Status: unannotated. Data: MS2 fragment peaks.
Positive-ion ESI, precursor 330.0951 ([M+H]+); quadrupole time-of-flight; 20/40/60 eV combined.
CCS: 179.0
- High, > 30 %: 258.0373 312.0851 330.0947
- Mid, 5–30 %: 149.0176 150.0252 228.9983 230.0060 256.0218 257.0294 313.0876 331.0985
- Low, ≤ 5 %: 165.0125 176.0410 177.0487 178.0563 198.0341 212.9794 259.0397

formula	C13H19N3O3S2
smiles	CCn1c(SCC(C)(C)O)nc2cc(S(N)(=O)=O)ccc21
name	1-ethyl-2-[(2-hydroxy-2-methylpropyl)sulfanyl]-1H-1,3-benzodiazole-5-sulfonamide
